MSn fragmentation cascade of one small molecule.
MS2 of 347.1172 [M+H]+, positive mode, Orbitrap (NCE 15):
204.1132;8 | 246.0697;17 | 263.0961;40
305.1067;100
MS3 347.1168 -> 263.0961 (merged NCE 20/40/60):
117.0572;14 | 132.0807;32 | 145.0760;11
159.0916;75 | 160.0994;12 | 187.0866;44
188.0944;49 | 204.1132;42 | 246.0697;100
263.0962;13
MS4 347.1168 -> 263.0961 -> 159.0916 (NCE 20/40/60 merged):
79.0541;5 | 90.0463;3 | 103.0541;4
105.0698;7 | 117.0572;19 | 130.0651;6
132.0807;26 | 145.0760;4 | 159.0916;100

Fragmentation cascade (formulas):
C16H19N4O3S+ -(C4H4O2)-> C12H15N4OS+ -(C2H4N2OS)-> C10H11N2+
Based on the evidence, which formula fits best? C16H18N4O3S
Molecular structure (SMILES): CC(=O)NC1=NN(C(C)=O)C2(S1)C(=O)N(C)c1c(C)cc(C)cc12
